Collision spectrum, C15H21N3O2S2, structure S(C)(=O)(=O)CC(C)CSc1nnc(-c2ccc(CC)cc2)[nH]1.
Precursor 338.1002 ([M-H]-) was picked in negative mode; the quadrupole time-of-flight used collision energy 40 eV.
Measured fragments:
#MZ	Int.	annotation
63.963	6	O2S-
78.986	22	CH3O2S-
130.066	3
172.088	16	C10H10N3-
175.046	5
203.052	6
204.060	100	C10H10N3S-
CCS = 183.4
